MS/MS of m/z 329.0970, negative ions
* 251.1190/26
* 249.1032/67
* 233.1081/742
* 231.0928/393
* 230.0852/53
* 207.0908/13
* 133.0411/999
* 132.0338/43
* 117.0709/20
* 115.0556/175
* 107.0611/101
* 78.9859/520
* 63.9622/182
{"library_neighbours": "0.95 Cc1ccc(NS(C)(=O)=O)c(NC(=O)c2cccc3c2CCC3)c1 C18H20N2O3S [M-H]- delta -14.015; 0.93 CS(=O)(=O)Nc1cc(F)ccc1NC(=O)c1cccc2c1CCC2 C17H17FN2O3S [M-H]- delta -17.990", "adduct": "[M-H]-", "formula": "C17H18N2O3S", "smiles": "CS(=O)(=O)Nc1ccccc1NC(=O)c1cccc2c1CCC2", "name": "N-(2-methanesulfonamidophenyl)-2,3-dihydro-1H-indene-4-carboxamide", "instrument": "Bruker timsTOF Pro 2", "collision_energy": "60 eV", "ccs": "177.8"}
